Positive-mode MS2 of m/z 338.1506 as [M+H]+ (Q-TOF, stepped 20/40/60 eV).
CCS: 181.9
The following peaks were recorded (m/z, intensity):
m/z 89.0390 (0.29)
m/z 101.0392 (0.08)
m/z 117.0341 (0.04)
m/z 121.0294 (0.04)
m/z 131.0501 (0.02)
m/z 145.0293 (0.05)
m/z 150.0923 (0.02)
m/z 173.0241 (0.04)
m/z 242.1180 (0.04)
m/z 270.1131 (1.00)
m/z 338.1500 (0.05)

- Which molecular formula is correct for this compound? C19H19N3O3
- Report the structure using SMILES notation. O=C(c1cc(=O)c2ccccc2o1)N1CCCCC1Cn1cccn1
